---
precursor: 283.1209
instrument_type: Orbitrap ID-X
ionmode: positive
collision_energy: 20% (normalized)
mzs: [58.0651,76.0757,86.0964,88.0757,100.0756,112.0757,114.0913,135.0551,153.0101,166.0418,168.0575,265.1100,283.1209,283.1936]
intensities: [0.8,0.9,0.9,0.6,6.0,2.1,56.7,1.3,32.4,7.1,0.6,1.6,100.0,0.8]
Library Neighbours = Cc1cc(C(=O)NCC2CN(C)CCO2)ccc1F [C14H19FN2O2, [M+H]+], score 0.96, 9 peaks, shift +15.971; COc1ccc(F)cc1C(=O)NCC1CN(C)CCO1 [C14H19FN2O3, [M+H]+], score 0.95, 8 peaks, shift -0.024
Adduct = [M+H]+
Neutral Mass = 282.1135
Formula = C14H19ClN2O2
Diagnostic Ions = 100.0756 = methylene-morpholinium
Groups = amide, tertiary amine, benzene ring, morpholine, aryl chloride
Smiles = Cc1ccc(C(=O)NCC2CN(C)CCO2)cc1Cl
